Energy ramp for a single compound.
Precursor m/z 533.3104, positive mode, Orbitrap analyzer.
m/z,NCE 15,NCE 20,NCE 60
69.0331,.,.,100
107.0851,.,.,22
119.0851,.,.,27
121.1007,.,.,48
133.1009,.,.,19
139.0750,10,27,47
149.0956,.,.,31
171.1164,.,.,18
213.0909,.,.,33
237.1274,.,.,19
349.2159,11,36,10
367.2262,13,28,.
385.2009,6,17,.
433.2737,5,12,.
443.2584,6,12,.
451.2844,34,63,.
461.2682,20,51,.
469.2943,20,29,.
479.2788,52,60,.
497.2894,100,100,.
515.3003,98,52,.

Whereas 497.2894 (C30H41O6+) is the most intense fragment under gentle conditions, 69.0331 (C4H5O+) prevails under harsh ones.
1. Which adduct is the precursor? [M+H]+
2. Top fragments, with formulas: 515.3003 C30H43O7+; 497.2894 C30H41O6+; 479.2788 C30H39O5+; 469.2943 C29H41O5+; 461.2682 C30H37O4+; 451.2844 C29H39O4+; 433.2737 C29H37O3+; 385.2009 C23H29O5+
3. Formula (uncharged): C30H44O8
4. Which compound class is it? Lipids and lipid-like molecules / Prenol lipids
5. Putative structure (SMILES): CC(CC(=O)CC(C)C(=O)O)C1CC(=O)C2(C)C3=C(C(=O)C(O)C12C)C1(C)CCC(O)C(C)(C)C1CC3O
6. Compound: Ganoderic Acid G
7. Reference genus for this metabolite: Ganoderma
